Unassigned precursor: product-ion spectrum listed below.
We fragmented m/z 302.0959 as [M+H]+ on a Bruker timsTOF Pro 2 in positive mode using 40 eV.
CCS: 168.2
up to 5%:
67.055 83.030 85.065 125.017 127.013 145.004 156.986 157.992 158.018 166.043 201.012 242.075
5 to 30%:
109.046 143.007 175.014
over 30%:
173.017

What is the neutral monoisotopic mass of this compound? 301.0881
Precursor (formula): C14H18ClFNO3+
Annotated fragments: 173.017 C8H7ClFO+, 143.007 C7H5ClF+, 109.046 C7H6F+, 85.065 C5H9O+, 67.055 C5H7+
Which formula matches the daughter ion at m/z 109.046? C7H6F+
Fragment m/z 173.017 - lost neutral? C6H11NO2
Anything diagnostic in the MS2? 109.046 = fluorobenzyl
Which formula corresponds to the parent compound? C14H17ClFNO3
Putative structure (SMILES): COC(=O)C(NC1CCCOC1)c1ccc(Cl)c(F)c1
